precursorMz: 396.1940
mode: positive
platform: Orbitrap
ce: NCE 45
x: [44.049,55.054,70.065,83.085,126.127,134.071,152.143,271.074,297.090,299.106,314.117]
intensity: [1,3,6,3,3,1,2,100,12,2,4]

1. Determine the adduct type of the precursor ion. [M+H]+
2. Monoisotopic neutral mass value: 395.1877
3. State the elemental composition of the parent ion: C22H27ClN5+
4. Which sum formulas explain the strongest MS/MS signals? 297.090 C16H14ClN4+; 271.074 C14H12ClN4+; 70.065 C4H8N+
5. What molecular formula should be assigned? C22H26ClN5
6. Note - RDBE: 12
7. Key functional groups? tertiary amine, aniline nitrogen, benzene ring, piperazine, pyrazole, aryl chloride
8. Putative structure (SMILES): Clc1ccc(-c2cc3c(N4CCN(C5CCCCC5)CC4)nccn3n2)cc1
